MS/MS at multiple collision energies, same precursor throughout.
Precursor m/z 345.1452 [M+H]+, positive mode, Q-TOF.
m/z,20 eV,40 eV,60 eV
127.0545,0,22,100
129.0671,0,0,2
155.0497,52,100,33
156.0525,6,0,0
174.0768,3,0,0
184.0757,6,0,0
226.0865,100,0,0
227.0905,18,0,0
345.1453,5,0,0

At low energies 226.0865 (C14H12NO2+) dominates the spectrum; 127.0545 (C10H7+) does so at high energies.
- Write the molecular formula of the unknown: C18H20N2O5
- Report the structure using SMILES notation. COCC(NC(=O)CCNC(=O)c1ccc2ccccc2c1)C(=O)O
